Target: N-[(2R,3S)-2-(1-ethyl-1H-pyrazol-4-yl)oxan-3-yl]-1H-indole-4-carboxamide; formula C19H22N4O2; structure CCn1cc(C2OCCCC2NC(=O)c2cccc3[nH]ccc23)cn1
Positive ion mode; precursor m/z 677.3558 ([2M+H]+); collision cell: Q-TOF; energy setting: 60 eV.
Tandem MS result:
abundant [above 30% of base peak]: 144.0448 179.1183. less abundant [5-30%]: 161.0691. low abundance [below 5%]: 116.0501 118.0663 165.0910.
CCS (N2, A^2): 259.3
